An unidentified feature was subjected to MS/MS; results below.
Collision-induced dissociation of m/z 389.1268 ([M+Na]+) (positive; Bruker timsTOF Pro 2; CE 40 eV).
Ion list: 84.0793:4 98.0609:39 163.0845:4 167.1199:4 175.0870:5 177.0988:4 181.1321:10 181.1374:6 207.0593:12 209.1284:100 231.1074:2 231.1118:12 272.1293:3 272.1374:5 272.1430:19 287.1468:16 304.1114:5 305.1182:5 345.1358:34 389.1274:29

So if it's [M+Na]+, the molecule itself is 389.1268 - 22.9892 = 366.1376 Da.
10 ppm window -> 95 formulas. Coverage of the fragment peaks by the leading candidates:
C21H19FN2O3 -1.1 ppm, 98%
C12H21F2N6O3P -1.4 ppm, 100%
C15H20FN6O2P +1.7 ppm, 100%
C16H22N4O4S +3.8 ppm, 100%
C18H20F2N2O4 -4.2 ppm, 98%
Tie-break: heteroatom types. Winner C16H22N4O4S (+3.8 ppm, RDBE 8); runner-up C12H21F2N6O3P needs more element kinds.
Going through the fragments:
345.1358 C15H22N4NaO2S+, loss of carbon dioxide (CO2)
304.1114 C15H18N3O2S+, loss of CH4NNaO2
209.1284 C11H17N2O2+, loss of C5H5N2NaO2S
207.0593 C10H11N2OS+, loss of C6H11N2NaO3
175.0870 C10H11N2O+, loss of C6H11N2NaO3S
98.0609 C5H8NO+, loss of C11H14N3NaO3S
84.0793 C5H10N+, loss of C11H12N3NaO4S; tetrahydropyridinium (piperidine type)
Fragment-to-structure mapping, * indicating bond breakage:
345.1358 *c1csc(CNC(=O)C2CCCN(C(=O)N3CCCC3)C2)n1
209.1284 *C(=O)C1CCCN(C(=O)N2CCCC2)C1
98.0609 *C(=O)N1CCCC1
84.0793 *C1CCCN(*)C1
These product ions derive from O=C(O)c1csc(CNC(=O)C2CCCN(C(=O)N3CCCC3)C2)n1, molecular formula C16H22N4O4S.
